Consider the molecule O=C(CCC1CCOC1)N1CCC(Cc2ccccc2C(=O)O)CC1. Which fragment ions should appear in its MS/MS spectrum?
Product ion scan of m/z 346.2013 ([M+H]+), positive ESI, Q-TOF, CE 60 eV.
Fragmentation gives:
30-100%: [129.070 [C10H9+], 135.044 [C8H7O2+], 155.086 [C12H11+], 142.078 [C11H10+], 115.055 [C9H7+]]
5-30%: [131.085 [C10H11+], 128.062 [C10H8+], 79.054 [C6H7+]]
